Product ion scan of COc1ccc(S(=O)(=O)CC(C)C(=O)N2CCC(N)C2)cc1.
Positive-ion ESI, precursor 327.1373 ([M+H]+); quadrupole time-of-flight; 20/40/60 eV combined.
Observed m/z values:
+++ (> 30 %) | 155.0171 [C7H7O2S+], 327.1379 [C15H23N2O4S+]
++ (5–30 %) | 123.0451, 127.0222 [C6H7OS+], 155.1189 [C8H15N2O+]
+ (≤ 5 %) | 70.0667 [C4H8N+], 87.0928 [C4H11N2+], 241.0536 [C11H13O4S+]
Collision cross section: 178.1
